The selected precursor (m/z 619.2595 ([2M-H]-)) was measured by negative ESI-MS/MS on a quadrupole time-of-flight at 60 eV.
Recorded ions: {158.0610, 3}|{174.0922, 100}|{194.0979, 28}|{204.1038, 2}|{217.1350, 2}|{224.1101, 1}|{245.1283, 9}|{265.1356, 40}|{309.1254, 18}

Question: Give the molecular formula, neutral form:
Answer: C15H19FN2O4
Question: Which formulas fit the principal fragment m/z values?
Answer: 309.1254 C15H18FN2O4-; 265.1356 C14H18FN2O2-; 174.0922 C11H12NO-
Question: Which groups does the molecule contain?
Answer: carboxylic acid, amide, benzene ring, aryl fluoride
Question: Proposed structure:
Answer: CC(C)CC(=O)Nc1ccc(C(=O)NC(C)C(=O)O)cc1F
